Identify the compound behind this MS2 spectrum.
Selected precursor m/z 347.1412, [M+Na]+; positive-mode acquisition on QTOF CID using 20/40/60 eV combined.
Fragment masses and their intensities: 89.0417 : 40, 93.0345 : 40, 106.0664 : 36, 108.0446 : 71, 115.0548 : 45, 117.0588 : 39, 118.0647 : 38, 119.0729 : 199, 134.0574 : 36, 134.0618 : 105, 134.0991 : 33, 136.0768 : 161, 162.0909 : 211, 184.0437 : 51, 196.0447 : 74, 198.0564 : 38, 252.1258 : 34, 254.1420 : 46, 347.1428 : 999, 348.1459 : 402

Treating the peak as [M+Na]+ leaves a neutral of 347.1412 - 22.9892 = 324.1520 Da.
Mass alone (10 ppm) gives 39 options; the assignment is C16H24N2O3S, error +3.8 ppm, RDBE 6.
Fragment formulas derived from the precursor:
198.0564 C7H13NNaO2S+, loss of C9H11NO
162.0909 C10H12NO+, loss of C6H12NNaO2S
136.0768 C8H10NO+, loss of C8H14NNaO2S
134.0618 C5H12NOS+, loss of C11H12NNaO2
119.0729 C8H9N+, loss of C8H15NNaO3S
117.0588 C8H7N+, loss of C8H17NNaO3S
89.0417 C4H9S+, loss of C12H15N2NaO3
The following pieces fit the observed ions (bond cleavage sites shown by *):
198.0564 *CN1CCCC(S(C)(=O)=O)C1
162.0909 *Cc1cccc(C(=O)N(C)C)c1
Conclusion: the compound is CN(C)C(=O)c1cccc(CN2CCCC(S(C)(=O)=O)C2)c1, formula C16H24N2O3S.
